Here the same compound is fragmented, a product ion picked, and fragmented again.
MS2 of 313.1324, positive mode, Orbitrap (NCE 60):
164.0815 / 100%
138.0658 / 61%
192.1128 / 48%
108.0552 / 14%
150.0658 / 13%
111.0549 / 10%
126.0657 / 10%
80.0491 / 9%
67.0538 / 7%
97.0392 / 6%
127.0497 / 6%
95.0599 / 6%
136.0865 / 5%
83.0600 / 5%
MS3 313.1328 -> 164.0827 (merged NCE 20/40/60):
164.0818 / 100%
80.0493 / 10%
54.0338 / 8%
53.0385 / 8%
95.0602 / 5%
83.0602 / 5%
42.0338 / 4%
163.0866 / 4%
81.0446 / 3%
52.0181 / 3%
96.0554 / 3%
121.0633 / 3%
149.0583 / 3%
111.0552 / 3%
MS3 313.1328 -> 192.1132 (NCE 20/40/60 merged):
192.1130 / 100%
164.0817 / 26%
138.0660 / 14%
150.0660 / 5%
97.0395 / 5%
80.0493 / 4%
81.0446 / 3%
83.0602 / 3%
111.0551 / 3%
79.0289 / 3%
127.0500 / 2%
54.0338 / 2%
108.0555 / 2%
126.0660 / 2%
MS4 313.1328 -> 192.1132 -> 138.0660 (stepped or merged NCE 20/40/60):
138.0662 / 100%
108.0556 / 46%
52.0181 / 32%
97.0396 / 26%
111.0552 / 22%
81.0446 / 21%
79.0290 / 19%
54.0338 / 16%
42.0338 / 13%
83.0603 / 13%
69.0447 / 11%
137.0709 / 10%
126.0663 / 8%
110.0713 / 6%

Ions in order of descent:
C13H21N4O3S+ -(C5H11NO2S)-> C8H10N3O+
C13H21N4O3S+ -(C3H7NO2S)-> C10H14N3O+ -(C4H6)-> C6H8N3O+
- Which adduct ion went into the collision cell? [M+H]+
- Elemental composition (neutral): C13H20N4O3S
- Report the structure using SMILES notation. COc1nccnc1N1CCCC(NS(=O)(=O)C2CC2)C1
- Name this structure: N-[1-(3-methoxypyrazin-2-yl)piperidin-3-yl]cyclopropanesulfonamide
